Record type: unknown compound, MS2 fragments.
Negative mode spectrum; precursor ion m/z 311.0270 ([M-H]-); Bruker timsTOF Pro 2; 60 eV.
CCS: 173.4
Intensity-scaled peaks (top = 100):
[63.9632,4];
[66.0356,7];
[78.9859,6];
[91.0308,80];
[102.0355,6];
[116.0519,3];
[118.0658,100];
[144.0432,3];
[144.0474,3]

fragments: 91.0308 C5H3N2-; 78.9859 CH3O2S-; 66.0356 C4H4N-
formula: C13H13ClN2O3S
smiles: CS(=O)(=O)c1ccc(CNC(=O)c2ccc[nH]2)cc1Cl
